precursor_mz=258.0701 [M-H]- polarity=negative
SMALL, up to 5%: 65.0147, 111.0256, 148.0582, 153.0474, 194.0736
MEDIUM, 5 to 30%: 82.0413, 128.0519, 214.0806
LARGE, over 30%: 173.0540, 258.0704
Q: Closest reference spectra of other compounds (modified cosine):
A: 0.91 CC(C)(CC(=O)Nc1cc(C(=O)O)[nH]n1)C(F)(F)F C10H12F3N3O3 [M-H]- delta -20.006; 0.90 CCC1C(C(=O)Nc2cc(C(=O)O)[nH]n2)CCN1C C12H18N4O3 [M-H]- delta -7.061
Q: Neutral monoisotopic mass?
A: 259.0768
Q: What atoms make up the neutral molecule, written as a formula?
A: C10H11F2N3O3
Q: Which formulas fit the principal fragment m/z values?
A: 214.0806 C9H10F2N3O-; 194.0736 C9H9FN3O-; 148.0582 C6H8F2NO-; 128.0519 C6H7FNO-; 111.0256 C6H4FO-; 82.0413 C3H4N3-; 65.0147 C3HN2-
Q: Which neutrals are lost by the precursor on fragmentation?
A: CO2 (carbon dioxide) to 214.0806
Q: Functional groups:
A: carboxylic acid, amide, pyrazole
Q: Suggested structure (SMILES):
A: O=C(CC1CC(F)(F)C1)Nc1cc(C(=O)O)[nH]n1
Q: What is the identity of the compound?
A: 3-[2-(3,3-difluorocyclobutyl)acetamido]-1H-pyrazole-5-carboxylic acid
Q: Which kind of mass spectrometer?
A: Bruker timsTOF Pro 2
Q: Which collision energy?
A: 20 eV
Q: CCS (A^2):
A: 152.4
